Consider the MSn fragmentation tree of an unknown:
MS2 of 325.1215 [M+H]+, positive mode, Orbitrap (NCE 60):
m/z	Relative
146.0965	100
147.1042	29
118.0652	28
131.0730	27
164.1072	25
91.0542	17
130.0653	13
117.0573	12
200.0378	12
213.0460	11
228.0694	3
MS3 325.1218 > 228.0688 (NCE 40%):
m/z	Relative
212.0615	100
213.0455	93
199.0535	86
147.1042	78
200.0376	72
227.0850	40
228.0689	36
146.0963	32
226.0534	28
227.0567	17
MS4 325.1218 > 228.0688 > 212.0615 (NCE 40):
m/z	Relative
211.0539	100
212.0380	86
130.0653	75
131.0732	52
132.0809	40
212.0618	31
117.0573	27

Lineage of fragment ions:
C15H21N2O4S+ -(C5H7NO)-> C10H14NO3S+
{"formula": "C15H20N2O4S", "name": "3-methyl-N-[(1-methyl-1,2,3,4-tetrahydroquinolin-7-yl)sulfonyl]oxetane-3-carboxamide", "smiles": "CN1CCCc2ccc(S(=O)(=O)NC(=O)C3(C)COC3)cc21"}
